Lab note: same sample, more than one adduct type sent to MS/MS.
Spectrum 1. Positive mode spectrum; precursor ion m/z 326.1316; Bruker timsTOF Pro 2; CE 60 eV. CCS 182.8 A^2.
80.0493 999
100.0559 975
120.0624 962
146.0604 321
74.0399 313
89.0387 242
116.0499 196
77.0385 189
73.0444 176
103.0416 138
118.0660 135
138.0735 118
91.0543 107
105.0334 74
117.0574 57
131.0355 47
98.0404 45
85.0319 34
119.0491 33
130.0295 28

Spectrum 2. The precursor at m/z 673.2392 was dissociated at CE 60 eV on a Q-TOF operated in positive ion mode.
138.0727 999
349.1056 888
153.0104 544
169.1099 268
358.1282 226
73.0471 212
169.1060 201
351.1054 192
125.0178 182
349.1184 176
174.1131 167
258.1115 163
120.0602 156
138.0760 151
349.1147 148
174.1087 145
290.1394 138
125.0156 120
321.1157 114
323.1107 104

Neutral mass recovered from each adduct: 325.1243 from 326.1316 as [M+H]+; 325.1250 from 673.2392 as [2M+Na]+.
- Best-fit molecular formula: C15H17F2N3O3
- Which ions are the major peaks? from the [2M+Na]+ precursor, 138.0727 C5H10F2NO+, 120.0602 C5H8F2N+
- Compound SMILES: COc1cc(CNC(=O)N2CC(F)(F)CC2CO)ccc1C#N
- Library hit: N-[(4-cyano-3-methoxyphenyl)methyl]-4,4-difluoro-2-(hydroxymethyl)pyrrolidine-1-carboxamide
